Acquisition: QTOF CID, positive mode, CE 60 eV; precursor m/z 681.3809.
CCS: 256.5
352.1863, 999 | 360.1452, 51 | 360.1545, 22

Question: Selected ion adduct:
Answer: [2M+Na]+
Question: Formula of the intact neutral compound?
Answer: C16H23N7O
Question: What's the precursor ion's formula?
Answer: C32H46N14NaO2+
Question: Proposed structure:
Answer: CC(C)c1n[nH]c(C2CN(C(=O)Cn3nccn3)CC2C2CC2)n1
